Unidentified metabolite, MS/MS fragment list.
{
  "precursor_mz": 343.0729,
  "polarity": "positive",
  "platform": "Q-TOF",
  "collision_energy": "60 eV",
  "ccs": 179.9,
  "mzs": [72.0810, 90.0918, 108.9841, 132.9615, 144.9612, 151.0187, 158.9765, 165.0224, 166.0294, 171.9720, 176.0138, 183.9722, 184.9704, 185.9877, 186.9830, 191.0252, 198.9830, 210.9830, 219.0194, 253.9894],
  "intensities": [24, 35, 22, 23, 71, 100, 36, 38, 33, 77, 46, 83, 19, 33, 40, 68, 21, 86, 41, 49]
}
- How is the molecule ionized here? [M+H]+
- Molecular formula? C14H16Cl2N4O2
- Which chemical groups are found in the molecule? alcohol, urea, benzene ring, pyrazole, aryl chloride
- SMILES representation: N(C)(C(=O)Nc1ccn(-c2ccc(Cl)cc2Cl)n1)C(C)CO
